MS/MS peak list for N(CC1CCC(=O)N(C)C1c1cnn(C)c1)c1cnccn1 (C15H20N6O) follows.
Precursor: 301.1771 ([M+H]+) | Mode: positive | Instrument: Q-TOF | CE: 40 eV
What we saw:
Large [> 30 %]: m/z 194.1297 / 133.0768 / 121.0766
Medium [5–30 %]: m/z 163.0874 / 146.0722 / 108.0566 / 95.0607 / 94.0653
Small [≤ 5 %]: m/z 175.0858 / 135.0927 / 79.0283
